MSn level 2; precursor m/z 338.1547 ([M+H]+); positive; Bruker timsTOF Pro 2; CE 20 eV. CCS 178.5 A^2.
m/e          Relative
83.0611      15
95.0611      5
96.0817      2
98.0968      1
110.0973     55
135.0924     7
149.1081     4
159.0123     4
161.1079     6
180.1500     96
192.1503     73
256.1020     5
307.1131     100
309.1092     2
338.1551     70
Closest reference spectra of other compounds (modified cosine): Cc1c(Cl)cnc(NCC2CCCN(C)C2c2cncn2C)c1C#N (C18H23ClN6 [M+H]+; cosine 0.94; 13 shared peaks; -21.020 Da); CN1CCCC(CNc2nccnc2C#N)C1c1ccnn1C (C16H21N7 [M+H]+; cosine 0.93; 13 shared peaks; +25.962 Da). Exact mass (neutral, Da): 337.1470. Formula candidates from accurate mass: C16H21ClFN5 (+1.4 ppm), C8H19F4N7O3 (-3.3 ppm), C13H27N3O3S2 (-5.8 ppm), C11H21F2N7OS (-6.6 ppm); 46 CHNOPSFCl formulas within 10 ppm. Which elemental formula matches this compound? C16H21ClFN5. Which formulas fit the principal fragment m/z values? 307.1131 C15H17ClFN4+, 192.1503 C11H18N3+, 180.1500 C10H18N3+, 110.0973 C7H12N+, 83.0611 C4H7N2+. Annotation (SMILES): CN1CCCC(CNc2ncc(Cl)cc2F)C1c1cncn1C. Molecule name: 5-chloro-3-fluoro-N-{[(2R,3S)-1-methyl-2-(1-methyl-1H-imidazol-5-yl)piperidin-3-yl]methyl}pyridin-2-amine.
